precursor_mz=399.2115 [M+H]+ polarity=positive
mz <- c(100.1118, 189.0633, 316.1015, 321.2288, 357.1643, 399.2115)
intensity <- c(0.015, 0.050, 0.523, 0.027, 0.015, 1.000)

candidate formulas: C18H25F3N6O (+0.1 ppm), C20H28F6O (-0.5 ppm), C13H31FN8OS2 (-1.0 ppm), C20H29ClF2N4 (-1.7 ppm), C14H32FN6O2PS (+3.3 ppm); 40 CHNOPSFCl formulas within 5 ppm
formula: C18H25F3N6O
fragments: 189.0633 C8H8F3N2+
smiles: CCCN(CCC)C(=O)c1cc2n(n1)C(C(F)(F)F)CC(c1cnn(C)c1)N2
instrument: Orbitrap ID-X
collision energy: 20% (normalized)
